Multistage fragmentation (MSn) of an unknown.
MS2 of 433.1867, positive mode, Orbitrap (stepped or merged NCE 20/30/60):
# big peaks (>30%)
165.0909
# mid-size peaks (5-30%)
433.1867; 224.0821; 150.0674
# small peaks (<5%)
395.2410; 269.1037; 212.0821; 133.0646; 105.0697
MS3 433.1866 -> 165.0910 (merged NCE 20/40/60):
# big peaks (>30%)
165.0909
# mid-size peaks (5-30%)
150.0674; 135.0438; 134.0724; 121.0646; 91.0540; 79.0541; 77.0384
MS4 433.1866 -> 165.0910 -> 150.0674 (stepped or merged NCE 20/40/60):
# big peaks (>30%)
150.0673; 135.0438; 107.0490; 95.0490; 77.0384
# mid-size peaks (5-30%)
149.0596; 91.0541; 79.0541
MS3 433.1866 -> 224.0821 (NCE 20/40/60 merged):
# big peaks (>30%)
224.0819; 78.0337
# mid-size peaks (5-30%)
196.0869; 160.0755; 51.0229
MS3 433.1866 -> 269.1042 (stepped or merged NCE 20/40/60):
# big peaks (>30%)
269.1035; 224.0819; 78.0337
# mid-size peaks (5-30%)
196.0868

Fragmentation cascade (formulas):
C24H25N4O4+ -(C14H12N4O2)-> C10H13O2+ -(CH3)-> C9H10O2+
C24H25N4O4+ -(C11H15NO3)-> C13H10N3O+
C24H25N4O4+ -(C10H12O2)-> C14H13N4O2+
- What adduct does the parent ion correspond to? [M+H]+
- Elemental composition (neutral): C24H24N4O4
- Top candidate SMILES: COc1ccc(C(C)NC(=O)Cn2c(=O)n(-c3ccccc3)c3ncccc32)cc1OC
- Which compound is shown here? N-[1-(3,4-DIMETHOXYPHENYL)ETHYL]-2-{2-OXO-3-PHENYL-1H,2H,3H-IMIDAZO[4,5-B]PYRIDIN-1-YL}ACETAMIDE
